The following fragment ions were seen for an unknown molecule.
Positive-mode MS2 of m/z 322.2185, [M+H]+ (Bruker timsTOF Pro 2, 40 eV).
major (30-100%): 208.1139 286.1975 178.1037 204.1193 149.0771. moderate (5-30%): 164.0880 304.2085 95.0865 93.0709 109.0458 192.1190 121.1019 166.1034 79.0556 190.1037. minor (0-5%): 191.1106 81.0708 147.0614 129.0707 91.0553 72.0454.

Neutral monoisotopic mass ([M+H]+): 322.2185 - 1.0073 = 321.2112 Da
Exam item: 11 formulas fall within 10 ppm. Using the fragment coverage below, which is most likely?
C19H28FNO2 +2.5 ppm, 75%
C22H27NO +6.1 ppm, 30%
C14H31N3O3S +8.1 ppm, 57%
Fragment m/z 149.0771 (C10H10F+) is derivable from C19H28FNO2 only; C14H31N3O3S lacks the atoms for it.
Result: C19H28FNO2 explains the most MS/MS signal at +2.5 ppm, RDBE 6.
What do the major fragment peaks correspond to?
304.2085 C19H27FNO+, loss of water (H2O)
286.1975 C19H25FN+, loss of two waters (H4O2)
208.1139 C12H15FNO+, loss of C7H14O
204.1193 C13H15FN+, loss of C6H14O2
178.1037 C11H13FN+, loss of C8H16O2
164.0880 C10H11FN+, loss of C9H18O2
149.0771 C10H10F+, loss of C9H19NO2
Bond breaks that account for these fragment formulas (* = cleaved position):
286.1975 *C(CN1CCC(c2ccccc2F)C1)CC1(*)CCCCC1
208.1139 *C(O)CN1CCC(c2ccccc2F)C1
204.1193 *CC(*)CN1CCC(c2ccccc2F)C1
178.1037 *CN1CCC(c2ccccc2F)C1
Annotation: C1CCCC(O)(CC(O)CN2CCC(c3ccccc3F)C2)C1, C19H28FNO2
